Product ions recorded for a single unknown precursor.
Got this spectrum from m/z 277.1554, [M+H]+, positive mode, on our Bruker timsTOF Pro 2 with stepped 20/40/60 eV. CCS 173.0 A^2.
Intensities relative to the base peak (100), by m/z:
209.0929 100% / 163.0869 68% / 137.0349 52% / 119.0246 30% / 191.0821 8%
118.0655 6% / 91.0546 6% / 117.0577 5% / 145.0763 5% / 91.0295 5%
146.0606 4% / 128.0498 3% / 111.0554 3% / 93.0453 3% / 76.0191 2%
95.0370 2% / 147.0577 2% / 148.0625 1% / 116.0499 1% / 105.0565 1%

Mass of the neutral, [M+H]+ basis: 277.1554 - 1.0073 = 276.1481 Da
The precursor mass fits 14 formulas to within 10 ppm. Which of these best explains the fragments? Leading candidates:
C8H20N8OS +0.2 ppm, 38%
C15H20N2O3 +2.6 ppm, 98%
C13H22F2N2S +3.4 ppm, 36%
m/z 145.0763 fits C9H9N2+ from C15H20N2O3 but has no sub-formula in C8H20N8OS.
Result: C15H20N2O3 explains the most MS/MS signal at +2.6 ppm, RDBE 7.
Observed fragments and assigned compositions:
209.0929 C10H13N2O3+, loss of C5H8
191.0821 C10H11N2O2+, loss of C5H10O
163.0869 C9H11N2O+, loss of C6H10O2
137.0349 C6H5N2O2+, loss of C9H16O
119.0246 C6H3N2O+, loss of C9H18O2
118.0655 C8H8N+, loss of C7H13NO3
117.0577 C8H7N+, loss of C7H14NO3
Observed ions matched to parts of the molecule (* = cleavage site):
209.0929 *Oc1ccc(NC(=O)C(O)C2CC2)cn1
191.0821 *c1ccc(NC(=O)C(O)C2CC2)cn1
137.0349 *Oc1ccc(NC(*)=O)cn1
119.0246 *C(=O)Nc1ccc(*)nc1
The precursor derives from N-[6-(cyclopentyloxy)pyridin-3-yl]-2-cyclopropyl-2-hydroxyacetamide (C15H20N2O3), SMILES O=C(Nc1ccc(OC2CCCC2)nc1)C(O)C1CC1.
